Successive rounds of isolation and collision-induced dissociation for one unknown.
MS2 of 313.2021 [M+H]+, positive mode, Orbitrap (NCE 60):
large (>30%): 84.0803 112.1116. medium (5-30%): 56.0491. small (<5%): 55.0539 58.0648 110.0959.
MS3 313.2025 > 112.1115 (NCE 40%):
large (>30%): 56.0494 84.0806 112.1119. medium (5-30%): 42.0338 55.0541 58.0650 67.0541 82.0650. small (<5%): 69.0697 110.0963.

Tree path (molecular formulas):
C18H25N4O+ -(C11H11N3O)-> C7H14N+
Formula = C18H24N4O
Smiles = CCN1CCCC1CNCc1cccc(Oc2ncccn2)c1
